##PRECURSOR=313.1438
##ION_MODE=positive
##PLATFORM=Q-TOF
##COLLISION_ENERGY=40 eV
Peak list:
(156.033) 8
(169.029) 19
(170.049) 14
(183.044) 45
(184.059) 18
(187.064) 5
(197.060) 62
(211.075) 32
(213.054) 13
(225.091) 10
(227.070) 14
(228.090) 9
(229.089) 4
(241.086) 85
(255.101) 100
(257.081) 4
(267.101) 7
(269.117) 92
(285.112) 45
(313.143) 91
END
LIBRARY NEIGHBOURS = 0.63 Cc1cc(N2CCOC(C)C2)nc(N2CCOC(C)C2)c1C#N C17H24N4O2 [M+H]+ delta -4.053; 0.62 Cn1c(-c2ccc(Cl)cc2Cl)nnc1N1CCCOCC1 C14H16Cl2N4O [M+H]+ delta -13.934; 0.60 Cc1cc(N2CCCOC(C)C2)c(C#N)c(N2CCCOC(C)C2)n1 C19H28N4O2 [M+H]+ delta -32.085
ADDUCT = [M+H]+
FORMULA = C14H21ClN4O2
FRAGMENTS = 285.112 C12H18ClN4O2+, 269.117 C12H18ClN4O+, 255.101 C11H16ClN4O+, 241.086 C10H14ClN4O+, 227.070 C9H12ClN4O+, 225.091 C10H14ClN4+, 213.054 C8H10ClN4O+, 170.049 C7H9ClN3+
SMILES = Clc1cnc(N2CCCOCC2)nc1N1CCCOCC1
